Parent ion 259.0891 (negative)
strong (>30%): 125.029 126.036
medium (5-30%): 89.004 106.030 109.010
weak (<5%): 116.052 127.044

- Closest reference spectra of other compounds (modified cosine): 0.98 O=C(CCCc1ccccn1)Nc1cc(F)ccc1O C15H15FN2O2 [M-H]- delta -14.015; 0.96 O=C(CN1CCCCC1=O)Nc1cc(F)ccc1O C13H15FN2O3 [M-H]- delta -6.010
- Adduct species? [M-H]-
- What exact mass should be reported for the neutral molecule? 260.0961
- Formula: C14H13FN2O2
- Precursor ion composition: C14H12FN2O2-
- Exercise: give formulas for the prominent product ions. 126.036 C6H5FNO-, 125.029 C6H4FNO-, 109.010 C6H2FO-, 106.030 C6H4NO-
- Annotation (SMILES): O=C(CCc1ccccn1)Nc1cc(F)ccc1O
- Instrument: Bruker timsTOF Pro 2
- Energy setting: 60 eV
- CCS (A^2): 158.2
